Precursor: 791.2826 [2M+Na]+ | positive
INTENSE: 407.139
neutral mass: 384.1485
formula: C21H21FN2O4
instrument: Bruker timsTOF Pro 2
collision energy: 60 eV
ccs: 268.6
